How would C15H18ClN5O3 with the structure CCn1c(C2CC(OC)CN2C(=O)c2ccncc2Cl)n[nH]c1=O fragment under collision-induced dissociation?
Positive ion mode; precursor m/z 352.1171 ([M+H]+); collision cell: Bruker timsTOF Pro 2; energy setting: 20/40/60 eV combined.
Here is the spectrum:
mzs = [352.1177, 139.9903, 111.9953, 164.0827, 213.0434, 136.0513, 239.0591, 84.9841, 253.0495, 140.0823, 114.0666, 86.0354, 316.1412, 112.0509]
intensities = [1000, 755, 246, 224, 99, 78, 66, 62, 53, 38, 35, 25, 23, 20]
